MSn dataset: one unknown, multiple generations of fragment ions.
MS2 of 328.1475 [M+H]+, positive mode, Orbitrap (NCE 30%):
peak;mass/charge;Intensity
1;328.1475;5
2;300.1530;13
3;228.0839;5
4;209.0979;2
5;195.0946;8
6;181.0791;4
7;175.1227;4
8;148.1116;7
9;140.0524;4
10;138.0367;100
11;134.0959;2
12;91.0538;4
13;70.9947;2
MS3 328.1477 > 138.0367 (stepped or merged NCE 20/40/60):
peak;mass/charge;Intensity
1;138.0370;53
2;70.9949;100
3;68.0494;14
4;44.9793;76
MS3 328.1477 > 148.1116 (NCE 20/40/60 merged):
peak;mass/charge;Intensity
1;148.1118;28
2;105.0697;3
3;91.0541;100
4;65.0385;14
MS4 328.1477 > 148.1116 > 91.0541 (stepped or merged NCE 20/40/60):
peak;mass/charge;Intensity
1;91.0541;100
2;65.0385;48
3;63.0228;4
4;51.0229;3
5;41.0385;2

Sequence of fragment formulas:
C18H22N3OS+ -(C11H14N2O)-> C7H8NS+
C18H22N3OS+ -(C8H8N2OS)-> C10H14N+ -(C3H7N)-> C7H7+
FORMULA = C18H21N3OS
SMILES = O=C1CN(Cc2csc(C3CC3)n2)CCN1Cc1ccccc1
